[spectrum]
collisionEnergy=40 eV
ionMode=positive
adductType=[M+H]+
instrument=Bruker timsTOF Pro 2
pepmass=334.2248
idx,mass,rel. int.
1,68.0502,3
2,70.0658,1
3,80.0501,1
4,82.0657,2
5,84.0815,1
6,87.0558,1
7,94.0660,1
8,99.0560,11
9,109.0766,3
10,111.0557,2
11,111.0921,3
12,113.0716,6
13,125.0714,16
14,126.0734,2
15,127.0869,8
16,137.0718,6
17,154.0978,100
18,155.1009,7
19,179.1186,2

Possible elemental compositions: C14H28FN5O3 (-0.3 ppm), C17H27N5O2 (+3.1 ppm), C17H35NOS2 (+4.6 ppm), C12H27F4N5O (+7.1 ppm); 12 CHNOPSFCl formulas within 10 ppm. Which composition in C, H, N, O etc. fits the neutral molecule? C17H27N5O2. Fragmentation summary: 154.0978 C7H12N3O+; 137.0718 C7H9N2O+; 127.0869 C6H11N2O+; 125.0714 C6H9N2O+; 113.0716 C5H9N2O+; 111.0921 C6H11N2+; 109.0766 C6H9N2+; 99.0560 C4H7N2O+. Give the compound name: 1-(1-{[(2R,3S)-2-(1-ethyl-1H-pyrazol-4-yl)oxan-3-yl]methyl}azetidin-3-yl)imidazolidin-2-one. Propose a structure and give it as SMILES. CCn1cc(C2OCCCC2CN2CC(N3CCNC3=O)C2)cn1.
